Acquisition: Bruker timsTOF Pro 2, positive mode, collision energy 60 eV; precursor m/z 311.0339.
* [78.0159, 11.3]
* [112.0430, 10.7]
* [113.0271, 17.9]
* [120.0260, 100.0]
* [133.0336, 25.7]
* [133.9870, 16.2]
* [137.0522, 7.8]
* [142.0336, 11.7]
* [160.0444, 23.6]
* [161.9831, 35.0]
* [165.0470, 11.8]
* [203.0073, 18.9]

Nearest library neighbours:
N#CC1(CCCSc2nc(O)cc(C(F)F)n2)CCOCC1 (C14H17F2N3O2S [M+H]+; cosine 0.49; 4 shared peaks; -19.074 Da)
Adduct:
[M+H]+
Formula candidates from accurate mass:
C10H12F2N2O3S2 (+2.8 ppm), C10H13ClFN2O4P (-6.2 ppm), C7H10F4N2O5S (+6.3 ppm), C8H16ClFO7S (-7.4 ppm); 92 CHNOPSFCl formulas within 10 ppm
Which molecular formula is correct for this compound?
C10H12F2N2O3S2
Give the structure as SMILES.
O=S1(=O)CC(CCSc2nc(O)cc(C(F)F)n2)C1
